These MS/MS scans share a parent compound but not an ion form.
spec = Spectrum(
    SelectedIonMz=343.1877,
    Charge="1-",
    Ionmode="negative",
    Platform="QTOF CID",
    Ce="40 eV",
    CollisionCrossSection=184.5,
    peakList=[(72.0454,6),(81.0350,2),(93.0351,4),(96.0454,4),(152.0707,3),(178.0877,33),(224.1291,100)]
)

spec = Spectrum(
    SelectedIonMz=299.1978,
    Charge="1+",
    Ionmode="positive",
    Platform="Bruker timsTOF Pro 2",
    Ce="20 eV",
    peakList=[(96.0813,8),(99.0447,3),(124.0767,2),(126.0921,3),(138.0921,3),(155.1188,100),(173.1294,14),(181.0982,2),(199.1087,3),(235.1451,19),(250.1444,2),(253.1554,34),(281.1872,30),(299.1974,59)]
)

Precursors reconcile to 298.1895 from 343.1877 as [M+HCOO]-, 298.1905 from 299.1978 as [M+H]+.
Formula: C15H26N2O4
Fragments: from the [M+H]+ precursor, 281.1872 C15H25N2O3+; 253.1554 C13H21N2O3+; 235.1451 C13H19N2O2+; 173.1294 C8H17N2O2+; 155.1188 C8H15N2O+
Smiles: CCOC1CC(C(=O)N2CCCC(O)(CC(=O)NC)C2)C1
